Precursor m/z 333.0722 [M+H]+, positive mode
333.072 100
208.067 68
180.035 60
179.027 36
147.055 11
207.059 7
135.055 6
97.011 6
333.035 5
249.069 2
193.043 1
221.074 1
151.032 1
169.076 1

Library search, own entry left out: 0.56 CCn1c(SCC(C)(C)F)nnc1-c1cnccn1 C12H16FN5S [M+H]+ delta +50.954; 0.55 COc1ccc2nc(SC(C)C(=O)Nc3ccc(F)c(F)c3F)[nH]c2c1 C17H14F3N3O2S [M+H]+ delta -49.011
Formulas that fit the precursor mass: C16H16N2O2S2 (-1.2 ppm), C12H13FN2O8 (-2.0 ppm), C10H13ClN6O5 (+4.0 ppm), C8H15ClF2N6O2S (+4.7 ppm); 48 CHNOPSFCl formulas within 5 ppm
Neutral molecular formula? C16H16N2O2S2
Single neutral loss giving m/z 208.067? C6H5OS
Anyone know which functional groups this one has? ketone; thioether; benzene ring; thiophene; imidazole
Write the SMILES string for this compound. CCOc1ccc2c(c1)nc(SCC(=O)c1cccs1)n2C
Instrument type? Orbitrap ID-X
Which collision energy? NCE 20/45/60 merged
